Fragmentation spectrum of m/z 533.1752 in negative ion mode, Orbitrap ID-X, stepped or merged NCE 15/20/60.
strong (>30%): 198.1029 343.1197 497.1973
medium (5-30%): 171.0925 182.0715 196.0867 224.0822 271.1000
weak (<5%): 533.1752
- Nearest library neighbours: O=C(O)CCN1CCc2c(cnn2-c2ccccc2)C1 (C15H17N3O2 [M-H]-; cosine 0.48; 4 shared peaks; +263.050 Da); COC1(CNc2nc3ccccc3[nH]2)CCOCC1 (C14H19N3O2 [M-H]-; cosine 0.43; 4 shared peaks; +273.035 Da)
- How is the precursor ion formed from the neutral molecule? [M+Cl]-
- Formulas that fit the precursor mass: C23H28FN8O2P (+0.2 ppm), C32H26N4O2 (+0.4 ppm), C19H36FN4O6PS (-3.9 ppm); 154 CHNOPSFCl formulas within 5 ppm
- Which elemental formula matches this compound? C32H26N4O2
- State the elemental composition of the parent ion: C32H26ClN4O2-
- Which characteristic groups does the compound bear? amide, benzene ring, imidazole
- Can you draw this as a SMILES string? Cc1nc2c([nH]1)CCN(C(=O)c1ccc(NC(=O)c3ccccc3-c3ccccc3)cc1)c1ccccc1-2
- Give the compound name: Conivaptan
